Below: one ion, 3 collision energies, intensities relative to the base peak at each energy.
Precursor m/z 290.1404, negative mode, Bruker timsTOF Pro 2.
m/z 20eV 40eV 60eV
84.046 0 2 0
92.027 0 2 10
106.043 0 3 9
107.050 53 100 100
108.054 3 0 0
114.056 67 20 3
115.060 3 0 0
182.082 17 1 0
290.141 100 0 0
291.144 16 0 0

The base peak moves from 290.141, C16H20NO4-, at the lowest energy to 107.050, C7H7O-, at the highest.
1. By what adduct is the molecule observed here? [M-H]-
2. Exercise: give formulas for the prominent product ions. 182.082 C9H12NO3-; 114.056 C5H8NO2-; 107.050 C7H7O-; 92.027 C6H4O-
3. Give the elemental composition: C16H21NO4
4. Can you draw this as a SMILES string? C1C(C(=O)O)CCN1C(=O)CCCOc1cccc(C)c1
5. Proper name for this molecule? 1-[4-(3-methylphenoxy)butanoyl]pyrrolidine-3-carboxylic acid
